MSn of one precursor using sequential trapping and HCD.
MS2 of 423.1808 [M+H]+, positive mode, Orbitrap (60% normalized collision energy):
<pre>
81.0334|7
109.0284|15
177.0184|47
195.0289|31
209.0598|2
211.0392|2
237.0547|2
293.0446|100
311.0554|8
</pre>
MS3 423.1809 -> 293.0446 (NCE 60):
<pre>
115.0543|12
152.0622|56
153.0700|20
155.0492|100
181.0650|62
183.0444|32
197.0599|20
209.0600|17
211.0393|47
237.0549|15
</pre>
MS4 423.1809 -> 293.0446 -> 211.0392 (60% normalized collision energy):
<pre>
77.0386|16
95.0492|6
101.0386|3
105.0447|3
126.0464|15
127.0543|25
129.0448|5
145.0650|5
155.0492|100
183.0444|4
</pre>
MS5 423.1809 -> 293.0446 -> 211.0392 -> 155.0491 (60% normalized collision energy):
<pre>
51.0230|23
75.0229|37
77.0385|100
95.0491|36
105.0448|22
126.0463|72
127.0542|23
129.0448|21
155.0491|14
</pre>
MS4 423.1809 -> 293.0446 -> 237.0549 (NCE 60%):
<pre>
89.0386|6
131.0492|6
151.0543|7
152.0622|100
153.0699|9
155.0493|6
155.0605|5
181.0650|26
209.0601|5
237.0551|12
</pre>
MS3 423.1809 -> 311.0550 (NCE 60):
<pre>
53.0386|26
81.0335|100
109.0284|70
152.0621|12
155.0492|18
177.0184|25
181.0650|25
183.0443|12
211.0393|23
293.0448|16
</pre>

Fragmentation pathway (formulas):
C25H27O6+ -(C8H18O)-> C17H9O5+ -(C2O2)-> C15H9O3+
C25H27O6+ -(C8H16)-> C17H11O6+
FORMULA	C25H26O6
NP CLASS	Shikimates and Phenylpropanoids / Isoflavonoids
SMILES	CC(C)=CCc1c(O)c(CC=C(C)C)c2occ(-c3ccc(O)cc3O)c(=O)c2c1O
NAME	8-prenylluteone
MAIN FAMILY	Fabaceae
